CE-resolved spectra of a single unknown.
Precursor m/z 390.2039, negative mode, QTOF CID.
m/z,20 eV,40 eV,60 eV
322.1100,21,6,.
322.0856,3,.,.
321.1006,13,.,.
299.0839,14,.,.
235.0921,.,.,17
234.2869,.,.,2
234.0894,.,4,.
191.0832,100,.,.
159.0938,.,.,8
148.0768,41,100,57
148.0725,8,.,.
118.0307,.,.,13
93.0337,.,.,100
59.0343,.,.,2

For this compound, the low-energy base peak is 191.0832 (C10H11N2O2-) and the high-energy base peak is 93.0337 (C6H5O-).
Question: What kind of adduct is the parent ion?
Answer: [M+HCOO]-
Question: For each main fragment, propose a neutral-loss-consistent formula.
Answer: 191.0832 C10H11N2O2-, 148.0768 C9H10NO-, 118.0307 C7H4NO-, 93.0337 C6H5O-
Question: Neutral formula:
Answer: C19H27N3O3
Question: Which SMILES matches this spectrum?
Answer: O=C(NCCC(=O)N1CCCCCC1)NC1CCOc2ccccc21
